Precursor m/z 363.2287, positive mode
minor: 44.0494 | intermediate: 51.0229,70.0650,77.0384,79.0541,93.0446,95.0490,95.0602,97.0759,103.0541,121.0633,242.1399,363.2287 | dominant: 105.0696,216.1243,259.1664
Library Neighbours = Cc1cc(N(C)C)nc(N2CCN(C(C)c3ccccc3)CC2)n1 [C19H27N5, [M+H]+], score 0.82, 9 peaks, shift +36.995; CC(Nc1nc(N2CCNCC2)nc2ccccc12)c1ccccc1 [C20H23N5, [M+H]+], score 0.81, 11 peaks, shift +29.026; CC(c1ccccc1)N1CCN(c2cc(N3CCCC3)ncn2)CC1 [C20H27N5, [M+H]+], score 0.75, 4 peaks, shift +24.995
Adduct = [M+H]+
Formula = C21H26N6
Fragments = 259.1664 C13H19N6+; 242.1399 C13H16N5+; 216.1243 C11H14N5+; 121.0633 C6H7N3+; 105.0696 C8H9+; 79.0541 C6H7+; 77.0384 C6H5+; 51.0229 C4H3+
Smiles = Cc1cc(C)n(-c2cc(N3CCN(C(C)c4ccccc4)CC3)ncn2)n1
Instrument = Orbitrap ID-X, MSn scans merged into one pseudo-MS2
Collision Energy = stepped or merged NCE 20/30/40/60
